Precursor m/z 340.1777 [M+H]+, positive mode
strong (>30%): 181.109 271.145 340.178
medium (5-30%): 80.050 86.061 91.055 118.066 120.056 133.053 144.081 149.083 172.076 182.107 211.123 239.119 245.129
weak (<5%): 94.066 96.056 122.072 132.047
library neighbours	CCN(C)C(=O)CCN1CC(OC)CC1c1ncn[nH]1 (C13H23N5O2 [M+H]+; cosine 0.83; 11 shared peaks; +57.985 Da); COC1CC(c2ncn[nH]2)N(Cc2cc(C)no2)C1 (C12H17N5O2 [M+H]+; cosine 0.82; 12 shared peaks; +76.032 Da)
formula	C18H21N5O2
rdbe	11
smiles	COC1CC(c2ncn[nH]2)N(Cc2cc(-c3ccc(C)cc3)no2)C1
instrument	Bruker timsTOF Pro 2
collision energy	20/40/60 eV combined
ccs	187.2
